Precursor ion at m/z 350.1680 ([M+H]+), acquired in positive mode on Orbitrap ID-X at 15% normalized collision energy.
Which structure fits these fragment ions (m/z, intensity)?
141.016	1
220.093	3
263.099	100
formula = C18H21F2N3O2
precursor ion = C18H22F2N3O2+
fragments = 263.099 C14H13F2N2O+
smiles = Cn1cccc1C(CNC(=O)c1c(F)cccc1F)N1CCOCC1
